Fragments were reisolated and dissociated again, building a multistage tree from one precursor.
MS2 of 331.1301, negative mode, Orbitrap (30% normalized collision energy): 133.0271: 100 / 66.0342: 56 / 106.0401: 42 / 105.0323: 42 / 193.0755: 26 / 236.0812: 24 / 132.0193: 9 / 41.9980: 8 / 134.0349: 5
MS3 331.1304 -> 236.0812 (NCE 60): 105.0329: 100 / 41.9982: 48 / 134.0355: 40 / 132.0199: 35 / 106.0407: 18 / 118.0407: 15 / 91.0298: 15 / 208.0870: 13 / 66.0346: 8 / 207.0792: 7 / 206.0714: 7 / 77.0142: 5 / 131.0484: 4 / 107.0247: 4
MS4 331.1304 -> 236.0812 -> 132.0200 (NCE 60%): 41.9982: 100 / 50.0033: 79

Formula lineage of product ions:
C18H15N6O- -(C6H7O)-> C12H8N6-
Question: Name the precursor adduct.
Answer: [M-H]-
Question: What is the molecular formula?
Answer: C18H16N6O
Question: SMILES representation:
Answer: O=C(Nc1cccn2nnnc12)C(Cc1ccccc1)n1cccc1
